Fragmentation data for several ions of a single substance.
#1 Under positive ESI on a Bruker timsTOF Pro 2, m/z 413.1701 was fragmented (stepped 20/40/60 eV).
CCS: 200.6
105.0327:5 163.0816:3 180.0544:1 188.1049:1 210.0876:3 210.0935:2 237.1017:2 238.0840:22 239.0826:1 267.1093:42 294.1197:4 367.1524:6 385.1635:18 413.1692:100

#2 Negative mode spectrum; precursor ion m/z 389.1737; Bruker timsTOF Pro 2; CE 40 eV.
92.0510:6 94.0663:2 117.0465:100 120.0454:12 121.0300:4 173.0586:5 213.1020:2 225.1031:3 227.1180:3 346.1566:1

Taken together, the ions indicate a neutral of 390.1809 from 413.1701 as [M+Na]+, 390.1810 from 389.1737 as [M-H]-.
Identify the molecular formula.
C21H22N6O2
Which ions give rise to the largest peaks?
from the [M+Na]+ precursor, 267.1093 C14H16N2NaO2+, 238.0840 C13H13NNaO2+, 210.0876 C12H13NNaO+, 105.0327 C7H5O+
Connectivity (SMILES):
O=C(NCc1nnnn1-c1ccccc1)C1CCCCN1C(=O)c1ccccc1
Compound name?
1-benzoyl-N-[(1-phenyl-1H-1,2,3,4-tetrazol-5-yl)methyl]piperidine-2-carboxamide
